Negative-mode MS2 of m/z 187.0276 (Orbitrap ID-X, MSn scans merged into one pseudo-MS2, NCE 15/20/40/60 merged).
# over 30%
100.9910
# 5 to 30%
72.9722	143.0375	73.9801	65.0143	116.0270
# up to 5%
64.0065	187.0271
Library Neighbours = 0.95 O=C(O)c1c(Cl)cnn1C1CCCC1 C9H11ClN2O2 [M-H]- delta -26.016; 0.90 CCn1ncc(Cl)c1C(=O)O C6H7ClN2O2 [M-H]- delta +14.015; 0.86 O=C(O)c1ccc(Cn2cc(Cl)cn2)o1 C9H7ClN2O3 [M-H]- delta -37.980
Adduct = [M-H]-
Neutral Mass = 188.0353
Formula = C7H9ClN2O2
Fragments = 143.0375 C6H8ClN2-; 100.9910 C3H2ClN2-; 65.0143 C3HN2-
Smiles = CC(C)n1ncc(Cl)c1C(=O)O
